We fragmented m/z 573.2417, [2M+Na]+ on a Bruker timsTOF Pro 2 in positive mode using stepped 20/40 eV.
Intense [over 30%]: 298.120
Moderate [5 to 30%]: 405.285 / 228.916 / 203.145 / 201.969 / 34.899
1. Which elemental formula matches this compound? C14H17N3O3
